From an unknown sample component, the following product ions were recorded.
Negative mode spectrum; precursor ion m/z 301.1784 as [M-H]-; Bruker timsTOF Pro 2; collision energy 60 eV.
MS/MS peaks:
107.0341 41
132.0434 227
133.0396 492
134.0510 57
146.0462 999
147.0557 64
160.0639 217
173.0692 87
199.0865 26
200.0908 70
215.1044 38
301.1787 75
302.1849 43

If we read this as [M-H]-, the neutral should be 301.1784 + 1.0073 = 302.1857 Da.
Accurate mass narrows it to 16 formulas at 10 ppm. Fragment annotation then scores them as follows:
C15H22N6O +0.6 ppm, 91%
C14H26N2O5 +5.0 ppm, 62%
C15H27FN2OS +9.5 ppm, 55%
Best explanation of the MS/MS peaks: C15H22N6O (+0.6 ppm, RDBE 8).
Sub-formulas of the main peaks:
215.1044 C10H11N6-, loss of C5H10O
160.0639 C7H6N5-, loss of C8H15NO
146.0462 C6H4N5-, loss of C9H17NO
Fragment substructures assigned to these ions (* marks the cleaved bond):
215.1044 *NC1CCN(c2ncnc3nc[nH]c23)CC1
This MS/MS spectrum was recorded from c1nc(N2CCC(NC3CCOCC3)CC2)c2[nH]cnc2n1, which has the formula C15H22N6O.
